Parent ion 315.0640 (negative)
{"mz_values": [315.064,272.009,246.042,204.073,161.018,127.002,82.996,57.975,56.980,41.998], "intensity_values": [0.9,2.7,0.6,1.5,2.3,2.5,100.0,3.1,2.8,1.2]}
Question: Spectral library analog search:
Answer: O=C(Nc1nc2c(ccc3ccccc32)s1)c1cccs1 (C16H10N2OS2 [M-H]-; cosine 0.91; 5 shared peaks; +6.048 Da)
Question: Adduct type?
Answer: [M-H]-
Question: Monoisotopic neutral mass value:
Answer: 316.0704
Question: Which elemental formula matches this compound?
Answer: C16H16N2OS2
Question: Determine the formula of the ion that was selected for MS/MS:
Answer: C16H15N2OS2-
Question: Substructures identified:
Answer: amide; benzene ring; thiophene; thiazole
Question: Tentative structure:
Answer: CCCCc1ccc2nc(NC(=O)c3cccs3)sc2c1
Question: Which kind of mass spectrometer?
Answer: Orbitrap ID-X
Question: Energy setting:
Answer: NCE 60%
